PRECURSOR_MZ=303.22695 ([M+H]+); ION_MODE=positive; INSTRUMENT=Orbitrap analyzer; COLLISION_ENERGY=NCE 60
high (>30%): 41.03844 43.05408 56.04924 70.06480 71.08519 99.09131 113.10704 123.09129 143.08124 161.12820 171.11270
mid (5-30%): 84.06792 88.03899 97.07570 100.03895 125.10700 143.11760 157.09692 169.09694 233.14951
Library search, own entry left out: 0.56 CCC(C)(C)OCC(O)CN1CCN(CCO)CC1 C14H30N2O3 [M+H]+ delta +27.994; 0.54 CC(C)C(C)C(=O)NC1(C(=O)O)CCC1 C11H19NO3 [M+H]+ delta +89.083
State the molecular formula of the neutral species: C15H30N2O4
Functional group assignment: alcohol; tertiary amine; carbamate; piperazine
Give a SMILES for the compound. CCOC(=O)N1CCN(CC(O)COC(C)(C)CC)CC1
